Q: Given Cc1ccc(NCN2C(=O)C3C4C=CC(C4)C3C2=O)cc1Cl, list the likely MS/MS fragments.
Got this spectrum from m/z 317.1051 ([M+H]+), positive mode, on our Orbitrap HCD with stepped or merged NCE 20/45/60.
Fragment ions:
Dominant (30-100%): 232.0160 [C12H7ClNO2+] 317.1048 [C17H18ClN2O2+]
Intermediate (5-30%): 169.0521 [C8H10ClN2+] 204.0211 [C11H7ClNO+]
Minor (0-5%): 78.0336 96.0438 106.0283 [C6H4NO+] 140.0493 [C10H6N+] 149.0150 176.0261 197.0466 [C9H10ClN2O+] 209.0165
